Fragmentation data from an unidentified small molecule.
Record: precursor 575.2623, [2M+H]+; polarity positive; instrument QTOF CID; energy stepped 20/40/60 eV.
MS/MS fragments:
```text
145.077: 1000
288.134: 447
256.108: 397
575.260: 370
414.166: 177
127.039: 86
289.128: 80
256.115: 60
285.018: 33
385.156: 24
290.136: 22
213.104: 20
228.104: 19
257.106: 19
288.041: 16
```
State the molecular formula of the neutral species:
C15H17N3O3
Top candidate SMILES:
COC(=O)C1(C(=O)NCc2cn3cccc(C)c3n2)CC1
